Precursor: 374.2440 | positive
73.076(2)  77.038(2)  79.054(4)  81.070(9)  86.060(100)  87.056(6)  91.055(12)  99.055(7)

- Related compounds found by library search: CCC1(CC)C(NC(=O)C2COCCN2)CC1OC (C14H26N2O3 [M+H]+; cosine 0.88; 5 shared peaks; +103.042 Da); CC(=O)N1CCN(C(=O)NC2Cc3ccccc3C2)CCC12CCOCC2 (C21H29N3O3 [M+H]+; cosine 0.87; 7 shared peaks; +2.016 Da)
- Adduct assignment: [M+H]+
- What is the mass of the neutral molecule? 373.2365
- Neutral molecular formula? C21H31N3O3
- Ion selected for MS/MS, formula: C21H32N3O3+
- Which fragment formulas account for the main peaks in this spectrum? 99.055 C4H7N2O+; 91.055 C7H7+; 87.056 C3H7N2O+; 86.060 C4H8NO+; 81.070 C6H9+; 79.054 C6H7+
- Diagnostic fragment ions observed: 91.055 = benzyl/tropylium
- Output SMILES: CC(=O)N1CCN(C(=O)NCCCc2ccccc2)CCC12CCOCC2
- MS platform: Bruker timsTOF Pro 2
- CE: 60 eV
- Collision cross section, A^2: 184.2
